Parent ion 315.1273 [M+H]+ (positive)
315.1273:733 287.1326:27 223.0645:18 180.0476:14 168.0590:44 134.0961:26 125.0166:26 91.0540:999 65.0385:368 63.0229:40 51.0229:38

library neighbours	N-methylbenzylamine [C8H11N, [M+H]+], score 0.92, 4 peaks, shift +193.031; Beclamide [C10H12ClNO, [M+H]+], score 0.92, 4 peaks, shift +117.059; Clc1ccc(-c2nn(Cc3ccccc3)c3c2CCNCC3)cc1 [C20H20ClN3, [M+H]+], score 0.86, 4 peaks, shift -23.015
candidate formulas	C16H18N4OS (-0.3 ppm), C8H20ClFN8S (-1.3 ppm), C8H22N6O3S2 (+1.7 ppm), C18H19ClN2O (+4.6 ppm), C9H15FN10S (+4.6 ppm); 23 CHNOPSFCl formulas within 5 ppm
formula	C16H18N4OS
precursor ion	C16H19N4OS+
fragments	168.0590 C7H10N3S+, 91.0540 C7H7+
diagnostic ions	91.0540 = benzyl/tropylium
name	1-benzyl-4-(5-cyclopropyl-1,3,4-thiadiazol-2-yl)piperazin-2-one
smiles	O=C1CN(c2nnc(C3CC3)s2)CCN1Cc1ccccc1
instrument	Orbitrap ID-X, MSn scans merged into one pseudo-MS2
collision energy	stepped or merged NCE 20/30/40/45/60
